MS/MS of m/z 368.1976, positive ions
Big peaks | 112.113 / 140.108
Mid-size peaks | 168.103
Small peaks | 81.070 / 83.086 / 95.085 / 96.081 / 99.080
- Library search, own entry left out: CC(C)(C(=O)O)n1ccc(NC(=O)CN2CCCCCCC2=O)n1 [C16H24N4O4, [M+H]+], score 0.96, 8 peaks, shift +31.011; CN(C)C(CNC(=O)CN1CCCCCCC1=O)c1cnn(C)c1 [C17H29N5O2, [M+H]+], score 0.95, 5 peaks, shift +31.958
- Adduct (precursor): [M+H]+
- Anyone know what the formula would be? C21H25N3O3
- Exam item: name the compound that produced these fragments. 2-(2-oxoazocan-1-yl)-N-{3-[(pyridin-2-yl)methoxy]phenyl}acetamide
- Structure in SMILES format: O=C(CN1CCCCCCC1=O)Nc1cccc(OCc2ccccn2)c1
- Which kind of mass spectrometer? Bruker timsTOF Pro 2
- Energy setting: 40 eV
- CCS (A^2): 187.4
